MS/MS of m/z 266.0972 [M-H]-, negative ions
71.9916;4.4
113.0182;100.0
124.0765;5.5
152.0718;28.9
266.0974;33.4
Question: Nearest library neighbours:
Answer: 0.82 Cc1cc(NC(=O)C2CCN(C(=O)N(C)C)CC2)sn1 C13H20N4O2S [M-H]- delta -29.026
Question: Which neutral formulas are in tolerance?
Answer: C20H13N (-1.2 ppm), C12H17N3O2S (+1.2 ppm), C10H19FNO4P (+3.4 ppm), C7H18ClN7S (+4.4 ppm), C13H18NO3P (+7.7 ppm); 20 CHNOPSFCl formulas within 10 ppm
Question: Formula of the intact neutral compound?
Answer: C12H17N3O2S
Question: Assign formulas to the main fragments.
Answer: 152.0718 C8H10NO2-, 124.0765 C7H10NO-, 113.0182 C4H5N2S-
Question: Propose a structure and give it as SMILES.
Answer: Cc1cc(NC(=O)CCCNC(=O)C2CC2)sn1
Question: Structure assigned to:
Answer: 4-(cyclopropylformamido)-N-(3-methyl-1,2-thiazol-5-yl)butanamide
Question: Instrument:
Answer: Bruker timsTOF Pro 2
Question: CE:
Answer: 20 eV
Question: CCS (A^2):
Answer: 163.4
